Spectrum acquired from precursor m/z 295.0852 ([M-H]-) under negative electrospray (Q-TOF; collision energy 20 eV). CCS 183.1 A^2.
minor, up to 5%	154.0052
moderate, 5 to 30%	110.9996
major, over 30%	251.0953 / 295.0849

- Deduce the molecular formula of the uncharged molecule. C14H17ClN2O3
- Which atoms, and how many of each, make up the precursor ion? C14H16ClN2O3-
- Label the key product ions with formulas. 251.0953 C13H16ClN2O-; 110.9996 C6H4Cl-
- What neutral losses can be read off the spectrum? CO2 (carbon dioxide) to 251.0953
- Please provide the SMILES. O=C(O)CN1CCCN(C(=O)c2ccc(Cl)cc2)CC1
